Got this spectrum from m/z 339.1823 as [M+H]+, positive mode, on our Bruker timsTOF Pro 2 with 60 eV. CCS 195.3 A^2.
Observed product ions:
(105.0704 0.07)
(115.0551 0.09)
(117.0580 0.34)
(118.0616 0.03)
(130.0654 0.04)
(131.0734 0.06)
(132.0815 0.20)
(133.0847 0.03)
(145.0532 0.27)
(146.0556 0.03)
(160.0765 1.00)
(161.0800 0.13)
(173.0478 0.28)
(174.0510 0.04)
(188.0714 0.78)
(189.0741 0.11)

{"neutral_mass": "338.1743", "precursor_ion": "C19H23N4O2+", "fragments": "188.0714 C11H10NO2+, 160.0765 C10H10NO+, 132.0815 C9H10N+, 131.0734 C9H9N+, 130.0654 C9H8N+, 117.0580 C8H7N+, 115.0551 C9H7+", "formula": "C19H22N4O2", "rdbe": "11", "groups": "amide; lactam; benzene ring; piperidine; imidazole", "smiles": "CC1(C)C(=O)Nc2ccc(C(=O)N3CCC(n4ccnc4)CC3)cc21"}
